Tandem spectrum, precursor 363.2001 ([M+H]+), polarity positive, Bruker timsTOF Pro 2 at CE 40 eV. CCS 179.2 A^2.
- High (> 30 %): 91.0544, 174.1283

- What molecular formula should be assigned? C19H24F2N4O
- Can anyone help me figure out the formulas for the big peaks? 174.1283 C12H16N+, 91.0544 C7H7+
- Which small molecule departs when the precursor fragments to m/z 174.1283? C7H9F2N3O
- Proposed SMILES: CN(C(=O)c1ccnn1CC(F)F)C1CCN(Cc2ccccc2)CC1
